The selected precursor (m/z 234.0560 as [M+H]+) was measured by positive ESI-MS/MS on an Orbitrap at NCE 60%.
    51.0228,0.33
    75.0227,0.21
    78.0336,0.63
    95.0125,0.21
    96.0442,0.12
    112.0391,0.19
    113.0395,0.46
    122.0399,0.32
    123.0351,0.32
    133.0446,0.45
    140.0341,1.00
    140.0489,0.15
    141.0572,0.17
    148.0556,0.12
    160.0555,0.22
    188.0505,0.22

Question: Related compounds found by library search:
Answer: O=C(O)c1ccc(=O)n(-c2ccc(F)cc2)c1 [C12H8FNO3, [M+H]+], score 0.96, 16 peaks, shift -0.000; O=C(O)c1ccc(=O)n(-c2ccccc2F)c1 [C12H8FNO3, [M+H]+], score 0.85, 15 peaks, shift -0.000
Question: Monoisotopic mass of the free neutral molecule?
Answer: 233.0488
Question: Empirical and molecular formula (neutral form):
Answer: C12H8FNO3
Question: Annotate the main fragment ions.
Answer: 188.0505 C11H7FNO+; 140.0341 C6H6NO3+; 78.0336 C5H4N+
Question: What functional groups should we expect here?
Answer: carboxylic acid; benzene ring; pyridine; aryl fluoride
Question: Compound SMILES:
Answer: c1(=O)ccc(C(=O)O)cn1-c1cccc(F)c1
Question: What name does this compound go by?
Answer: 1-(3-fluorophenyl)-6-oxo-1,6-dihydropyridine-3-carboxylic acid
